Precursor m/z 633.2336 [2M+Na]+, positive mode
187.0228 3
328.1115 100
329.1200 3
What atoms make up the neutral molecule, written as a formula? C17H17F2NO2
What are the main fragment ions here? 328.1115 C17H17F2NNaO2+
Which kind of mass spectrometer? Bruker timsTOF Pro 2
Which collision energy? stepped 20/40/60 eV
CCS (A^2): 231.3
